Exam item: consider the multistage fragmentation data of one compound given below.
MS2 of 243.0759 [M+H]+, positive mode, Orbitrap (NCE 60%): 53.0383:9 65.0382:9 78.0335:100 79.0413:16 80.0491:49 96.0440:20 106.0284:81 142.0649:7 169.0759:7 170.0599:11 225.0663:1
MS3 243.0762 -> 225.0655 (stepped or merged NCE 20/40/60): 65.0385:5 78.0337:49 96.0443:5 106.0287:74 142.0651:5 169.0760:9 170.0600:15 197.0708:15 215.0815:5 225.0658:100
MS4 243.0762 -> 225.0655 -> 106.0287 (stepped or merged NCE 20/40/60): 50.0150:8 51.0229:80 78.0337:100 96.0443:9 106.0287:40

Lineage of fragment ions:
C13H11N2O3+ -(H2O)-> C13H9N2O2+ -(C7H5NO)-> C6H4NO+
From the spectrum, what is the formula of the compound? C13H10N2O3. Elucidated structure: O=C(O)c1cccc(NC(=O)c2cccnc2)c1.
